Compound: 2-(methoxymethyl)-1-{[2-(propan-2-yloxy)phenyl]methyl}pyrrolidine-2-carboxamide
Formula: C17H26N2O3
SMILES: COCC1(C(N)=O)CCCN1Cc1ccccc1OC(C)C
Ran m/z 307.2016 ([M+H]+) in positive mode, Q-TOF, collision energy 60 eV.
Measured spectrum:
Masse 107.049, Int. 100 C7H7O+
Masse 77.039, Int. 67 C6H5+
Masse 79.054, Int. 40 C6H7+
Masse 91.054, Int. 8 C7H7+
